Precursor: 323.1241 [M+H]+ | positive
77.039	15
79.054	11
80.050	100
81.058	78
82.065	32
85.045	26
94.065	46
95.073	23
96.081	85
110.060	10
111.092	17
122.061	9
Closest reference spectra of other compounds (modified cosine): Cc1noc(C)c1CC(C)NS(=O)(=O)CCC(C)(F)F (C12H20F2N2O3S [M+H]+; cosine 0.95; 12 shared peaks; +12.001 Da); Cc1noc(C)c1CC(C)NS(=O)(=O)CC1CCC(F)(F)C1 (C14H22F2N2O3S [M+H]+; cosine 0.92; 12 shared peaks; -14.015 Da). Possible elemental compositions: C13H20F2N2O3S (+1.7 ppm), C8H15F5N6O2 (-2.6 ppm), C9H19F4N4O2P (-4.2 ppm), C11H17F3N6S (-6.0 ppm), C15H19ClN4O2 (-8.8 ppm); 60 CHNOPSFCl formulas within 10 ppm. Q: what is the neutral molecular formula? C13H20F2N2O3S. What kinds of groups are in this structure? sulfonamide. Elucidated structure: Cc1noc(C)c1CC(C)NS(=O)(=O)CC1CCC1(F)F. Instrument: Bruker timsTOF Pro 2. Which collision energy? 60 eV. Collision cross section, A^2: 165.1.
